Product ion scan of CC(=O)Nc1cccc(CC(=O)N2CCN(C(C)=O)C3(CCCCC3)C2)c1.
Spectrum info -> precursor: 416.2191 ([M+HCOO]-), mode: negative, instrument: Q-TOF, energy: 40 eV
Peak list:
strong (>30%): 328.2033 370.2136
medium (5-30%): 174.0559
weak (<5%): 148.0764 195.1507 286.1926
